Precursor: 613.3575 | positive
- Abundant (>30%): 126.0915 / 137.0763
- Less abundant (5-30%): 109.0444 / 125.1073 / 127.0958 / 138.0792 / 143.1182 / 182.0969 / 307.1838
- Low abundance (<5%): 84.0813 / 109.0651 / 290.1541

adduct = [2M+H]+
formula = C17H23FN2O2
fragments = 137.0763 C9H10F+, 126.0915 C7H12NO+, 125.1073 C7H13N2+
groups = amide, lactam, benzene ring, aryl fluoride
smiles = CC(C)(C(=O)NC1CCC(=O)NC1(C)C)c1cccc(F)c1
name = N-(2,2-dimethyl-6-oxopiperidin-3-yl)-2-(3-fluorophenyl)-2-methylpropanamide
instrument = Bruker timsTOF Pro 2
collision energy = 60 eV
ccs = 250.9
